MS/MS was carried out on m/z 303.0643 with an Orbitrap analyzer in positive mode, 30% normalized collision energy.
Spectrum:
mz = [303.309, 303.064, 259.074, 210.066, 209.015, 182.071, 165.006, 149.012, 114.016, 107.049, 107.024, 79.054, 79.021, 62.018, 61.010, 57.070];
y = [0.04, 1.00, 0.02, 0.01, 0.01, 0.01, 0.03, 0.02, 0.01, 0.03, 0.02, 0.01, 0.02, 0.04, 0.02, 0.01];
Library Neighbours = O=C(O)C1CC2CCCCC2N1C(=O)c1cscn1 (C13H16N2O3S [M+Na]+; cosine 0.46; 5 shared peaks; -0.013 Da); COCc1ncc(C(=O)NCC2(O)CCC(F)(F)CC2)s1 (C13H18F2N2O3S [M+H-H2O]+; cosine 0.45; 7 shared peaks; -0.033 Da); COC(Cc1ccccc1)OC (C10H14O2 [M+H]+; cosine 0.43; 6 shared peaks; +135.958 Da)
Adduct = [M+H]+
Neutral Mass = 302.0571
Candidate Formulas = C14H11ClN4O2 (-0.1 ppm), C11H14N2O6S (-0.8 ppm), C10H9F3N6S (+2.9 ppm), C19H10O4 (-2.9 ppm); 33 CHNOPSFCl formulas within 5 ppm
Formula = C14H11ClN4O2
Precursor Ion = C14H12ClN4O2+
Smiles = Cn1c(=O)c2nc(Cl)c(-c3ccccc3)nc2n(C)c1=O
